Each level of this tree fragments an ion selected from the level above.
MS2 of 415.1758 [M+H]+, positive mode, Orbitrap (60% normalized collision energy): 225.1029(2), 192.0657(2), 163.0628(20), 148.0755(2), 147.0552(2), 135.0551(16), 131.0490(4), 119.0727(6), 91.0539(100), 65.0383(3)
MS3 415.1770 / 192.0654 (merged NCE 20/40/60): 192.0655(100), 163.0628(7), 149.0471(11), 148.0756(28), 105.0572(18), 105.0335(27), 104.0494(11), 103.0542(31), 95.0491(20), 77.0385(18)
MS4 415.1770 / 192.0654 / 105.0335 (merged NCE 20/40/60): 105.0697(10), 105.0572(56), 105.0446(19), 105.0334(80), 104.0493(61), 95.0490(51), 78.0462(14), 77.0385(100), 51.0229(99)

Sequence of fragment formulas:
C24H23N4O3+, minus C14H13N3 gives C10H10NO3+, minus C3H5NO2 gives C7H5O+
Formula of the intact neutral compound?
C24H22N4O3
Structure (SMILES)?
CC(NC(=O)OCc1ccccc1)c1ccc(C(=O)Nc2ccnc3[nH]ccc23)cc1
